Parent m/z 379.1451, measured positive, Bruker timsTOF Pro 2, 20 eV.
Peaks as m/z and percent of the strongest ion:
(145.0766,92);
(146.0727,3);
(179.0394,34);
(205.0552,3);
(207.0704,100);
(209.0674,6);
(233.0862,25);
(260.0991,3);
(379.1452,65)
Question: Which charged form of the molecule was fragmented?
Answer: [M+H]+
Question: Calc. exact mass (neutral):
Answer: 378.1375
Question: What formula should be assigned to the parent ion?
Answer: C18H19N8S+
Question: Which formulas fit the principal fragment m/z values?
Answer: 233.0862 C11H13N4S+, 207.0704 C9H11N4S+, 205.0552 C9H9N4S+, 179.0394 C7H7N4S+
Question: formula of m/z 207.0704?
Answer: C9H11N4S+
Question: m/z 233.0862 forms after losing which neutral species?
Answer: C7H6N4
Question: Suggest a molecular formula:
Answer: C18H18N8S
Question: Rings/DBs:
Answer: 14
Question: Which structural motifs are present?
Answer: thioether, benzene ring, pyridine
Question: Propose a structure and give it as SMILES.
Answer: CCn1c(SC(C)c2nnnn2-c2ccccc2)nnc1-c1ccncc1
